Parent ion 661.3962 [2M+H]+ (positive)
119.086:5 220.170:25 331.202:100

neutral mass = 330.1943
formula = C19H26N2O3
fragments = 331.202 C19H27N2O3+, 220.170 C14H22NO+, 119.086 C9H11+
groups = amide, lactam, benzene ring
smiles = Cc1ccc(CCN(CC2CCCO2)C(=O)C2CCC(=O)N2)cc1
name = N-[2-(4-methylphenyl)ethyl]-5-oxo-N-[(oxolan-2-yl)methyl]pyrrolidine-2-carboxamide
instrument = Bruker timsTOF Pro 2
collision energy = 40 eV
ccs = 253.4
